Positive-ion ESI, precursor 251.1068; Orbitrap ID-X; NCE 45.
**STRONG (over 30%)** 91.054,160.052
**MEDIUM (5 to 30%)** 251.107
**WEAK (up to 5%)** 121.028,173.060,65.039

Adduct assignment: [M+H]+. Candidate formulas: C17H14O2 (+0.6 ppm), C9H15F5O2 (+1.2 ppm), C7H12F2N6O2 (+2.2 ppm); 11 CHNOPSFCl formulas within 5 ppm. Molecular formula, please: C17H14O2. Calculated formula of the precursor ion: C17H15O2+. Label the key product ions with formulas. 160.052 C10H8O2+; 91.054 C7H7+. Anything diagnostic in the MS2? 91.054 = benzyl/tropylium. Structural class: Organoheterocyclic compounds > Benzopyrans. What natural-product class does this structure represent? Polyketides > Chromanes. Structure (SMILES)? C(Cc1ccccc1)c1cc(=O)c2ccccc2o1. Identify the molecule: 2-(2-Phenylethyl)chromone. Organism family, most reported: Thymelaeaceae.
